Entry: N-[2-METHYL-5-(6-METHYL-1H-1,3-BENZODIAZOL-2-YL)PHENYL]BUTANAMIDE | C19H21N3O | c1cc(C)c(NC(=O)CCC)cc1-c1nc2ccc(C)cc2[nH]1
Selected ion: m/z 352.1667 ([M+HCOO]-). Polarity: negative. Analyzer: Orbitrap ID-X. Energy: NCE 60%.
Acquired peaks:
strong (>30%): 236.1185
medium (5-30%): 221.0950 306.1606
weak (<5%): 44.9977 209.1077 235.1109 262.0978
